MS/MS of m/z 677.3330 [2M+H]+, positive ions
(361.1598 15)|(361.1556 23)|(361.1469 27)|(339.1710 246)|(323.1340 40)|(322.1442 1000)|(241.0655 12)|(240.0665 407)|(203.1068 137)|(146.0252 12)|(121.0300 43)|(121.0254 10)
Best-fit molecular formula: C20H22N2O3. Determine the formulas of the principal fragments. 339.1710 C20H23N2O3+; 322.1442 C20H20NO3+; 240.0665 C14H10NO3+. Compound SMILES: NC(=O)c1ccccc1NC(=O)c1cccc(OC2CCCCC2)c1. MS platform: Bruker timsTOF Pro 2. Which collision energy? 20/40/60 eV combined.
